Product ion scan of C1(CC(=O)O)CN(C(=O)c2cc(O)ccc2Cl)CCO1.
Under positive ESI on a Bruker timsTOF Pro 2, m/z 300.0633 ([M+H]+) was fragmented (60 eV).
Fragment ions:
99.000	999	C5H4Cl+
126.995	536	C6H4ClO+
154.990	281	C7H4ClO2+
72.984	179
155.001	69
CCS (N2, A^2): 162.2
